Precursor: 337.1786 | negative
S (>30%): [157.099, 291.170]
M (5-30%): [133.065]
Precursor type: [M+HCOO]-. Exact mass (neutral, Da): 292.1787. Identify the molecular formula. C16H24N2O3. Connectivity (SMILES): C(C)(NC(=O)NC(CO)Cc1ccccc1)C1CCCO1. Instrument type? Bruker timsTOF Pro 2. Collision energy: 20 eV. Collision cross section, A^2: 185.0.
